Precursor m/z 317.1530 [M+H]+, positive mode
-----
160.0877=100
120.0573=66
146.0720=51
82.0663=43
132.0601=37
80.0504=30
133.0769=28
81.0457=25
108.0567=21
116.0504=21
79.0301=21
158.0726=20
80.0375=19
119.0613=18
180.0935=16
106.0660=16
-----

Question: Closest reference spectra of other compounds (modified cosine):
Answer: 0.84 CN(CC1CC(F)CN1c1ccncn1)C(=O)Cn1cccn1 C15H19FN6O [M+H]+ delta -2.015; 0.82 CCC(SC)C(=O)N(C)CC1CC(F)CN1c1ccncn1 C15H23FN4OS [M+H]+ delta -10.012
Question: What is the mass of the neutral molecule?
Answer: 316.1448
Question: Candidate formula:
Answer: C15H17FN6O
Question: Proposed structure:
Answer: CN(CC1CC(F)CN1c1ccncn1)C(=O)c1ccnnc1
Question: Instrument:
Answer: Bruker timsTOF Pro 2
Question: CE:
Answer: 60 eV
Question: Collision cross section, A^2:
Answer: 177.9
